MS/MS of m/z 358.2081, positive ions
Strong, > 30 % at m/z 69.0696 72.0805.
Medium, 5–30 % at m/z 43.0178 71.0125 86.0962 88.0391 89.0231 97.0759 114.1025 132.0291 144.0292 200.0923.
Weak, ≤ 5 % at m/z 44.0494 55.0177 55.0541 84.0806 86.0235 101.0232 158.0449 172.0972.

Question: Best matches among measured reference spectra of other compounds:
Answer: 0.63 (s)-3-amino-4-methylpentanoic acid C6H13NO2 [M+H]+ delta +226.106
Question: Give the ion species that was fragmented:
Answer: [M+H]+
Question: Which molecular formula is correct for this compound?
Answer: C15H27N5O5
Question: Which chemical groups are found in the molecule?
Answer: carboxylic acid, amide, guanidine, epoxide
Question: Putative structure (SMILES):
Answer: CC(C)CC(NC(=O)C1OC1C(=O)O)C(=O)NCCCCN=C(N)N
Question: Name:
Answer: (2S,3S)-3-[[(2S)-1-(4-carbamimidamidobutylamino)-4-methyl-1-oxopentan-2-yl]carbamoyl]oxirane-2-carboxylic acid
Question: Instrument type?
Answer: Orbitrap ID-X
Question: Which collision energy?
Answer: NCE 60%
